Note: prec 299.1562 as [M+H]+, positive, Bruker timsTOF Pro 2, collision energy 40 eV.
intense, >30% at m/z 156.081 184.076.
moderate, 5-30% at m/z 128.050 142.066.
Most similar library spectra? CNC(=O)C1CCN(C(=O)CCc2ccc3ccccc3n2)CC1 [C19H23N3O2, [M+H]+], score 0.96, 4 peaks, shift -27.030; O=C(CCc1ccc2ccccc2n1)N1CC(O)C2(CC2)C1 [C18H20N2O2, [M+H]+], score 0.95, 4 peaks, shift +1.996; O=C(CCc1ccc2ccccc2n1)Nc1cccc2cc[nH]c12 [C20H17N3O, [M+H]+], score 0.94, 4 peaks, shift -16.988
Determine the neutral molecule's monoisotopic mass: 298.1481
Possible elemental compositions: C18H19FN2O (+2.6 ppm), C21H18N2 (+6.5 ppm), C14H25ClF2O2 (-7.3 ppm), C13H22N4O2S (+8.6 ppm), C8H23N6O4P (-9.8 ppm); 27 CHNOPSFCl formulas within 10 ppm
Which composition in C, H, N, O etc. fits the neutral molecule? C18H19FN2O
Functional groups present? amide; benzene ring; pyridine; piperidine; pyrrolidine
Connectivity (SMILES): c1cccc2nc(CCC(=O)N3CC4C(CF)C4C3)ccc12
